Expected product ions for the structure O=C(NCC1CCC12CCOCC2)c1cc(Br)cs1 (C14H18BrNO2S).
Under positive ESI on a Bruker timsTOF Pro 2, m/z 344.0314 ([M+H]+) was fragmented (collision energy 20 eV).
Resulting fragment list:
<pre>
#1 79.056 <28>
#2 93.071 <34> C7H9+
#3 95.086 <91> C7H11+
#4 109.102 <53> C8H13+
#5 121.102 <291> C9H13+
#6 139.112 <57> C9H15O+
#7 188.902 <370> C5H2BrOS+
#8 205.928 <268> C5H5BrNOS+
#9 217.928 <123> C6H5BrNOS+
#10 344.032 <999> C14H19BrNO2S+
</pre>
CCS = 170.2
